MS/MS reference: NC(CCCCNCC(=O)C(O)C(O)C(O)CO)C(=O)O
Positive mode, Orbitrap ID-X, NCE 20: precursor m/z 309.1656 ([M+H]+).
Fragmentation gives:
> mz: 309.1664; intensity: 0.15
> mz: 291.1557; intensity: 0.15
> mz: 273.1452; intensity: 0.53
> mz: 255.1343; intensity: 0.08
> mz: 225.1238; intensity: 1.00
> mz: 193.1339; intensity: 0.04
> mz: 176.1075; intensity: 0.03
> mz: 147.1129; intensity: 0.13
> mz: 146.0813; intensity: 0.04
> mz: 130.0863; intensity: 0.24
> mz: 128.0706; intensity: 0.85
> mz: 110.0601; intensity: 0.14
> mz: 96.0444; intensity: 0.03
> mz: 84.0808; intensity: 0.28
> mz: 81.0334; intensity: 0.08
